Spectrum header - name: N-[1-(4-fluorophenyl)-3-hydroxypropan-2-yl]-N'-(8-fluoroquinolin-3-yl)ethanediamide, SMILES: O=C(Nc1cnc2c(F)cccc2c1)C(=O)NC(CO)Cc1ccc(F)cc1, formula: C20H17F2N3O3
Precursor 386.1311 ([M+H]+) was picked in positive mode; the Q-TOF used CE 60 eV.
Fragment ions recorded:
109.0453:3[C7H6F+] 114.0343:9[C8H4N+] 141.0452:18[C9H5N2+] 169.0402:59 189.0465:100 197.0467:3
